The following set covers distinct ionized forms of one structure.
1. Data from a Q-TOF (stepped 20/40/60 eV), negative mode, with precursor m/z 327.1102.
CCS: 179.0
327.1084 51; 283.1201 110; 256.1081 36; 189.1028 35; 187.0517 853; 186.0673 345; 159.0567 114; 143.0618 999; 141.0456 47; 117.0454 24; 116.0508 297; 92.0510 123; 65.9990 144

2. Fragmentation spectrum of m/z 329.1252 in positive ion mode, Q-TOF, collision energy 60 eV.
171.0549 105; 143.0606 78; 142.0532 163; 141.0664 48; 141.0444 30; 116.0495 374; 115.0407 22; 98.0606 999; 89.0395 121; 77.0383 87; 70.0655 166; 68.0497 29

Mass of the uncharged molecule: 328.1175 from 327.1102 as [M-H]-; 328.1179 from 329.1252 as [M+H]+.
Formula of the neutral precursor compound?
C16H16N4O4
Give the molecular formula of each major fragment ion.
from the [M-H]- precursor, 283.1201 C15H15N4O2-, 187.0517 C10H7N2O2-, 186.0673 C10H8N3O-, 159.0567 C9H7N2O-, 143.0618 C9H7N2-
Putative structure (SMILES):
CN1CC(NC(=O)c2cc(C(=O)O)nn2-c2ccccc2)CC1=O
